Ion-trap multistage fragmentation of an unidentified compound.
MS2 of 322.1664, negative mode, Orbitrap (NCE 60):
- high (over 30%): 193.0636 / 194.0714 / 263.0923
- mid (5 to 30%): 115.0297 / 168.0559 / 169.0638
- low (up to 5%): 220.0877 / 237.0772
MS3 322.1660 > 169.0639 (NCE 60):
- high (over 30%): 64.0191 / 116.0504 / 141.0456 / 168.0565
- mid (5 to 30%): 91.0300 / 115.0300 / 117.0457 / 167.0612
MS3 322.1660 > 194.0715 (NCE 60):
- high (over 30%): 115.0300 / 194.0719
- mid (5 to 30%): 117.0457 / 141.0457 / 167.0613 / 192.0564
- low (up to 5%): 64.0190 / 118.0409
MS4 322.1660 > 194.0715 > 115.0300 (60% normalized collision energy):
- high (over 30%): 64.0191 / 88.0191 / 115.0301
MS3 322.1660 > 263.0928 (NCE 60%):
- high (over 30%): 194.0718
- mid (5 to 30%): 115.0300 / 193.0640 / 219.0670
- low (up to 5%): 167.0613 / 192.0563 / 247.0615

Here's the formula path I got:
C18H20N5O- -(C8H13N2O)-> C10H7N3-
C18H20N5O- -(C6H12N2O)-> C12H8N3- -(C5H5N)-> C7H3N2-
C18H20N5O- -(C3H9N)-> C15H11N4O-
Adduct	[M-H]-
Formula	C18H21N5O
Smiles	CC(CN(C)C)NC(=O)c1cccc2[nH]c(-c3ccncc3)nc12
